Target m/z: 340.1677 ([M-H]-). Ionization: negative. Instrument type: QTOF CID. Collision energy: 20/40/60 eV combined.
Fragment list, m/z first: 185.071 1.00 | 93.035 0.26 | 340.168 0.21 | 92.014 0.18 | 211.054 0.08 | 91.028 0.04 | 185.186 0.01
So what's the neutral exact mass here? 341.1739
What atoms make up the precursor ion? C19H22N3O3-
Which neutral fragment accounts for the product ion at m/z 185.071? C8H13NO2
Chemical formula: C19H23N3O3
Calc. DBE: 10
Annotation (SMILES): CN(CC1(O)CCCC1)C(=O)Nc1cccc(Oc2ccccc2)n1
